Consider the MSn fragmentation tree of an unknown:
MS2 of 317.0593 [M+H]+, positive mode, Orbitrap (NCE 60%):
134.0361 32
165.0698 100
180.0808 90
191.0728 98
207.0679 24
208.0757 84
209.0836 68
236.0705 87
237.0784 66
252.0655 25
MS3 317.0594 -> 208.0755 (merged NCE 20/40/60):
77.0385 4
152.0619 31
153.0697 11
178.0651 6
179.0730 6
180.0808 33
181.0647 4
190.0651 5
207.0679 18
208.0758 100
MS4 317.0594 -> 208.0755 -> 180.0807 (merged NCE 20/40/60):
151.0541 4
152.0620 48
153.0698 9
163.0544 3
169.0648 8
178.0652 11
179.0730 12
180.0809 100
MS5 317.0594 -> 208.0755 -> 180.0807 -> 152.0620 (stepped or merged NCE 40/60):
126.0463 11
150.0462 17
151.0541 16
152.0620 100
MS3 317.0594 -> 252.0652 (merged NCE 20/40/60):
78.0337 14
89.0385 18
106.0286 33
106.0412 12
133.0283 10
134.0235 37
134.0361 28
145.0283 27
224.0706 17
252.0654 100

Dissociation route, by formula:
C15H13N2O4S+ -(CH3NO3S)-> C14H10NO+ -(CO)-> C13H10N+ -(CH2N)-> C12H8+
Q: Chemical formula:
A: C15H12N2O4S
Q: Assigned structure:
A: NS(=O)(=O)c1ccc(Nc2cc(=O)oc3ccccc23)cc1
